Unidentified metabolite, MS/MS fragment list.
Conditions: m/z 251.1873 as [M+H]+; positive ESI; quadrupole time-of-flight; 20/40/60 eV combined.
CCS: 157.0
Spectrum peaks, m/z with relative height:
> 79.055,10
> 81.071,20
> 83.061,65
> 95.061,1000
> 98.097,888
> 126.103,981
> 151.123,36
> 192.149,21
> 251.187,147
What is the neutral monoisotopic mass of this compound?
250.1794
The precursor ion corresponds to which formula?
C13H23N4O+
Determine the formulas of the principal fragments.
151.123 C9H15N2+; 126.103 C6H12N3+; 98.097 C6H12N+; 95.061 C5H7N2+; 83.061 C4H7N2+
What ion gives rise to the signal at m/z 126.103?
C6H12N3+
From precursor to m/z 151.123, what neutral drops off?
C4H8N2O
Q: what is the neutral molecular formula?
C13H22N4O
What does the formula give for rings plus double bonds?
5
Substructure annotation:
amide, secondary amine, imidazole
SMILES:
n1(C)ccnc1CN(C)C(=O)C1CCCCCN1
